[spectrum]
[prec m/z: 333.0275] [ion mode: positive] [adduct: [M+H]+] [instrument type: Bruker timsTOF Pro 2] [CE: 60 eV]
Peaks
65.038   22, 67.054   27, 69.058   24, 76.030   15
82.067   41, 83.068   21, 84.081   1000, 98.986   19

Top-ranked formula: C12H17BrN2O2S. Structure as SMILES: CN(C1CCNCC1)S(=O)(=O)c1ccccc1Br. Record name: 2-bromo-N-methyl-N-(piperidin-4-yl)benzene-1-sulfonamide.
